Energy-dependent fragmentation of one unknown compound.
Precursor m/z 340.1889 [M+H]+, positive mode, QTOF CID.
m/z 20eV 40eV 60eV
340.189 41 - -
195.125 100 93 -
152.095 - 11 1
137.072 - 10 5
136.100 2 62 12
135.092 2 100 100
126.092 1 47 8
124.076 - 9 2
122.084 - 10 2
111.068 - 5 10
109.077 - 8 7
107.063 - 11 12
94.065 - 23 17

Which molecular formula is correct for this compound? C17H21N7O. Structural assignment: COC1CN(Cc2ncnn2-c2ccccc2)CC1c1cn(C)nn1.
